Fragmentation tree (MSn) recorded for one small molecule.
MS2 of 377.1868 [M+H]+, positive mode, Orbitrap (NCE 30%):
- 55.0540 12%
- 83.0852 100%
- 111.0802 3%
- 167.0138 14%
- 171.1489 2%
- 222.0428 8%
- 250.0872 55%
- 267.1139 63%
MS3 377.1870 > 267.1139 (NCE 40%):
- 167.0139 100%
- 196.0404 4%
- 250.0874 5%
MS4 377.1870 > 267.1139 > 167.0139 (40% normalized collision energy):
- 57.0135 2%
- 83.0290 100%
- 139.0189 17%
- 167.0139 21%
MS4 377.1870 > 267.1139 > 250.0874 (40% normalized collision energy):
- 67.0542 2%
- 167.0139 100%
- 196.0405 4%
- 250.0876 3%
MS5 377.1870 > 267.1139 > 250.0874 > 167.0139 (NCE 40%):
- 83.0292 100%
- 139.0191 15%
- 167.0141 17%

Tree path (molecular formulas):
C20H26FN2O4+ -(C7H10O)-> C13H16FN2O3+ -(C5H12N2)-> C8H4FO3+
C20H26FN2O4+ -(C7H10O)-> C13H16FN2O3+ -(H3N)-> C13H13FNO3+ -(C5H9N)-> C8H4FO3+
FORMULA	C20H25FN2O4
SMILES	O=C(O)c1ccc(C(=O)N2CCC(NC(=O)C3CCCCC3)CC2)c(F)c1
